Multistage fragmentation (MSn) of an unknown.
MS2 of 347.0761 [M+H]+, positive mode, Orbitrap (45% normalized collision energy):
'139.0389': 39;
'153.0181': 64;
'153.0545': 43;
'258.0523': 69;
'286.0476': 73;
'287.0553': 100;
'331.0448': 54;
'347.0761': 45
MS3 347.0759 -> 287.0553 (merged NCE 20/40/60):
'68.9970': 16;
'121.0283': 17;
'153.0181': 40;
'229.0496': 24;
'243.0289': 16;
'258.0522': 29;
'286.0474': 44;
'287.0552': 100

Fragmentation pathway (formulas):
C17H15O8+ -(C2H4O2)-> C15H11O6+
What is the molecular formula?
C17H14O8
Ontology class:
Phenylpropanoids and polyketides / Flavonoids
Q: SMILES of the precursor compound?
COc1cc(-c2oc3cc(O)cc(O)c3c(=O)c2O)cc(OC)c1O
Record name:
Syringetin
It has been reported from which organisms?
Pinus halepensis, Pinus brutia
